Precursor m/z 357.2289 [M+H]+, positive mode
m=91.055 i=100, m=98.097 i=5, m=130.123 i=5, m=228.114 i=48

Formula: C20H28N4O2
Precursor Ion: C20H29N4O2+
Fragments: 228.114 C13H14N3O+; 130.123 C7H16NO+; 98.097 C6H12N+; 91.055 C7H7+
Diagnostic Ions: 91.055 = benzyl/tropylium
Smiles: COC1CCCN(C(=O)NCCc2nccn2Cc2ccccc2)CC1
Instrument: Bruker timsTOF Pro 2
Collision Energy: 40 eV
Ccs: 189.3
